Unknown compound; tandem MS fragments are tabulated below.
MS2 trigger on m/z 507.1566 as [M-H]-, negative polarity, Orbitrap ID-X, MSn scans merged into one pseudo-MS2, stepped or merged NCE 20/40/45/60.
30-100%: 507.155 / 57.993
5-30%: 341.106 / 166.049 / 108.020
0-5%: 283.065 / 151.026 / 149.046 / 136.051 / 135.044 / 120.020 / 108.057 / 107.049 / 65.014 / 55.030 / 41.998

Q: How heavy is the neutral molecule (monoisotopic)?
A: 508.1641
Q: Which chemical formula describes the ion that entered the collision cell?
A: C23H23N8O4S-
Q: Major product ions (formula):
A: 283.065 C14H11N4OS-, 149.046 C6H5N4O-, 136.051 C6H6N3O-, 135.044 C6H5N3O-, 108.057 C5H6N3-, 108.020 C4H2N3O-, 107.049 C5H5N3-, 57.993 CNO2-
Q: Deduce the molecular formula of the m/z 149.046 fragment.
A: C6H5N4O-
Q: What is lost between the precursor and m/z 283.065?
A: C9H12N4O3
Q: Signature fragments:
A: 41.998 = cyanate
Q: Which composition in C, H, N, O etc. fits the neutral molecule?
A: C23H24N8O4S
Q: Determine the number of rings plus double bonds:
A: 16
Q: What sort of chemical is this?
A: Organoheterocyclic compounds > Diazines > Pyrimidines and pyrimidine derivatives
Q: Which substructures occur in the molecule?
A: amide, methoxy, pyridine, morpholine, thiophene, pyrimidine
Q: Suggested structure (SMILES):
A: CN(Cc1cc2nc(-c3ccc(OC)nc3)nc(N3CCOCC3)c2s1)c1ncc(C(=O)NO)cn1
